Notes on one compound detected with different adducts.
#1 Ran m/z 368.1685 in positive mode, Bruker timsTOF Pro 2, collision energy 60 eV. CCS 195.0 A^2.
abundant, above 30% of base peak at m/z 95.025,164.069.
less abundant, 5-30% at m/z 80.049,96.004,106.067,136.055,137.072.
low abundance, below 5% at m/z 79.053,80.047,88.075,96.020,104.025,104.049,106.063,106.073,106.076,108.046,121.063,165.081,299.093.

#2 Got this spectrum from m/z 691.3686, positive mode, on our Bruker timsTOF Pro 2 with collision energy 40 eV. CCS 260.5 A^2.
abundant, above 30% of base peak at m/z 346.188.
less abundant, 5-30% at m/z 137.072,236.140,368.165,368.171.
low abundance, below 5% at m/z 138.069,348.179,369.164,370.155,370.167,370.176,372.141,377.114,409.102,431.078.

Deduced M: 345.1793 from 368.1685 as [M+Na]+, 345.1807 from 691.3686 as [2M+H]+.
Formula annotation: C17H23N5O3. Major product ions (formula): from the [2M+H]+ precursor, 346.188 C17H24N5O3+; 236.140 C12H18N3O2+; 137.072 C7H9N2O+. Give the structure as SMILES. CC1OCCN(C(=O)c2cn(C(C)C)cn2)C1c1nc(C2CC2)no1.
